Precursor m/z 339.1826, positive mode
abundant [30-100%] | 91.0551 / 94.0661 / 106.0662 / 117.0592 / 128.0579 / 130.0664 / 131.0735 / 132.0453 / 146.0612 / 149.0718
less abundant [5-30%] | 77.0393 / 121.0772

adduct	[M+H]+
neutral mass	338.1743
formula	C19H22N4O2
diagnostic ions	91.0551 = benzyl/tropylium; 77.0393 = phenyl
smiles	CN(C)c1ccc(C(=O)NCc2cccc(NC(=O)C3CC3)c2)cn1
instrument	Bruker timsTOF Pro 2
collision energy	60 eV
